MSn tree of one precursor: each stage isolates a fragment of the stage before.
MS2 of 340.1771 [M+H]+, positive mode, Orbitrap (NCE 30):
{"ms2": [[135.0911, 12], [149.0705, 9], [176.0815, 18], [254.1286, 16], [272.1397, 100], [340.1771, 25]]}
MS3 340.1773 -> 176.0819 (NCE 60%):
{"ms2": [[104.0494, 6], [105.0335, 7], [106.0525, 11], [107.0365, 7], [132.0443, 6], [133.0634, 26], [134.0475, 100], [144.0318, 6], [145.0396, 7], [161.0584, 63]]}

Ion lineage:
C18H22N5O2+ -(C9H12N2O)-> C9H10N3O+
formula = C18H21N5O2
smiles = COc1cccc2c(NC3CC(Cn4ccnc4)CC3O)ncnc12
